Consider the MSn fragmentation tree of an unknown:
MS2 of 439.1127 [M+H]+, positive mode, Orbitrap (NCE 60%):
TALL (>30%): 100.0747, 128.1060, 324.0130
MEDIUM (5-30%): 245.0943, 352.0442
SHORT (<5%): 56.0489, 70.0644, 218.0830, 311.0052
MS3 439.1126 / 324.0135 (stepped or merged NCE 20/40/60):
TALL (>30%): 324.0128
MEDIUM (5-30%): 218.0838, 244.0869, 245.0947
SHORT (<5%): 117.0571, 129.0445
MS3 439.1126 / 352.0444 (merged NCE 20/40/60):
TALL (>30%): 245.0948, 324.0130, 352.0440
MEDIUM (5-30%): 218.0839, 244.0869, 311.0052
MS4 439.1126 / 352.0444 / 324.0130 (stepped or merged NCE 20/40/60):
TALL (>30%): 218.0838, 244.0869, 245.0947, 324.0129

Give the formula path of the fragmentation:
C22H24BrN4O+, minus C6H13NO gives C16H11BrN3+
C22H24BrN4O+, minus C4H9NO gives C18H15BrN3+, minus C2H4 gives C16H11BrN3+
So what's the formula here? C22H23BrN4O. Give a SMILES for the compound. Brc1ccc(-c2cn3c4ccccc4nc3n2CCCN2CCOCC2)cc1.
